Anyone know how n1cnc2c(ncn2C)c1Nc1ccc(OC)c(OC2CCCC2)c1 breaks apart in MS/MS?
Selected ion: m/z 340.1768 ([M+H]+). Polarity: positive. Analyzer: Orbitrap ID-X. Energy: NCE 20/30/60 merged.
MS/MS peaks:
faint [≤ 5 %]: 80.049 95.049 201.101 214.072 228.088
moderate [5–30 %]: 200.093 212.093 240.088 257.091
intense [> 30 %]: 256.083 272.114 340.177
